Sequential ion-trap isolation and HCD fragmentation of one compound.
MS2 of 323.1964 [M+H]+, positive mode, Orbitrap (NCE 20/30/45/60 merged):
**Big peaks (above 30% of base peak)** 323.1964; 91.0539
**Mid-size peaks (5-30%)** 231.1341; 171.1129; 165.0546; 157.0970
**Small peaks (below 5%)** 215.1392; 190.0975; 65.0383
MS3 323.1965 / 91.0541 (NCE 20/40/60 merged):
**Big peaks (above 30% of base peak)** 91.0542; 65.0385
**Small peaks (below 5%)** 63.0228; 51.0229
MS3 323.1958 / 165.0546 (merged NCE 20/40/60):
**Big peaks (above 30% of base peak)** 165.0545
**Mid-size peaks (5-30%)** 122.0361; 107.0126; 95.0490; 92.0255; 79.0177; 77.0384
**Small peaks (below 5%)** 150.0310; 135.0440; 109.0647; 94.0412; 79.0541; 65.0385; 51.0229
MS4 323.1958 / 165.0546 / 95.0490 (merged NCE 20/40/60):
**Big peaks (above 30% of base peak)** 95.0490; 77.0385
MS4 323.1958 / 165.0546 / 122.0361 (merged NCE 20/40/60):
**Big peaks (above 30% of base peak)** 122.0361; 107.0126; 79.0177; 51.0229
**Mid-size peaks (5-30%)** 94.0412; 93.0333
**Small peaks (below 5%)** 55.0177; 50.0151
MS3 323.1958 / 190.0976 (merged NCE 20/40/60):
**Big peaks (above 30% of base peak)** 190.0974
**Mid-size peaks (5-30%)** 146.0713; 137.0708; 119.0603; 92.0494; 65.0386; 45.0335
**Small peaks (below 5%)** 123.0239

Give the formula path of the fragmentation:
C17H27N2O4+, minus C10H20N2O4 gives C7H7+
C17H27N2O4+, minus C5H13N2O2 gives C12H14O2+
Formula	C17H26N2O4
Smiles	O(Cc1ccccc1)CC(O)CN1CCN(C(=O)OCC)CC1
